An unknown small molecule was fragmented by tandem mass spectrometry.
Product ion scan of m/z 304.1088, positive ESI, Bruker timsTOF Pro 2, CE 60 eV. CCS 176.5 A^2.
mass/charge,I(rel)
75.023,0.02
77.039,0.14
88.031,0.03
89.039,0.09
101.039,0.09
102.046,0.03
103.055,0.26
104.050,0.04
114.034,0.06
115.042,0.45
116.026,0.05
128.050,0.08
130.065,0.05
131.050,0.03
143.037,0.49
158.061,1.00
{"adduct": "[M+H]+", "formula": "C18H13N3O2", "name": "N-(4-cyanophenyl)-6-methoxyquinoline-2-carboxamide", "smiles": "COc1ccc2nc(C(=O)Nc3ccc(C#N)cc3)ccc2c1"}
